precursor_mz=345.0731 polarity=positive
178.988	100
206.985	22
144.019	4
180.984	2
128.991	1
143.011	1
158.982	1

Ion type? [M+H]+
Candidate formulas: C8H18FN6O2PS2 (+1.1 ppm), C14H12ClF3N4O (+1.9 ppm), C14H14F6OS (-3.3 ppm), C14H18Cl2N4S (+8.4 ppm), C13H20Cl2F2N2S (-9.9 ppm); 117 CHNOPSFCl formulas within 10 ppm
Predicted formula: C14H12ClF3N4O
Ion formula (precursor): C14H13ClF3N4O+
What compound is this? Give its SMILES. O=C(NCc1nncn1C1CC1)c1cc(Cl)cc(C(F)(F)F)c1
Instrument: Bruker timsTOF Pro 2
Energy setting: 60 eV
Collision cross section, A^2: 180.6
